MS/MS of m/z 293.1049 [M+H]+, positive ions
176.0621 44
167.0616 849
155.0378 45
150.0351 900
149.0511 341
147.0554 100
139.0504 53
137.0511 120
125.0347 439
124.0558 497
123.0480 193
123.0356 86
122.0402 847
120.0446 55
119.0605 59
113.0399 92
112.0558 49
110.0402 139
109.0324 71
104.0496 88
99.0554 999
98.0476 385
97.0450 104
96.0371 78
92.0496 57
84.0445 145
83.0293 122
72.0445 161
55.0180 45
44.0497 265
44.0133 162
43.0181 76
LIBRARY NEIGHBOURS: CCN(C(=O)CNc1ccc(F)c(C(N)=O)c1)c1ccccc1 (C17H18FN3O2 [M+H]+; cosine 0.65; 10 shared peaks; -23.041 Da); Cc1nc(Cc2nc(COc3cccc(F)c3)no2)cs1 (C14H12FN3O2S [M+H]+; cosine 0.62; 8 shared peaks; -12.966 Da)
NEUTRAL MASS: 292.0972
FORMULA: C13H13FN4O3
PRECURSOR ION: C13H14FN4O3+
SMILES: Cc1cc(NC(=O)CNc2ccc(F)c(C(N)=O)c2)no1
INSTRUMENT: Orbitrap ID-X
COLLISION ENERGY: NCE 60%
